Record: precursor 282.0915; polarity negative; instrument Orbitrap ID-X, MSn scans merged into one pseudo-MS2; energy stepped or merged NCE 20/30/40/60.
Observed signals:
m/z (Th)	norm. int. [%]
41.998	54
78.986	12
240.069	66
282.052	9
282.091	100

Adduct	[M-H]-
Formula	C12H17N3O3S
Class	Prenol lipids / Monoterpenoids
Smiles	CC(C)c1ccc(C(=O)N=C(N)N)cc1S(C)(=O)=O
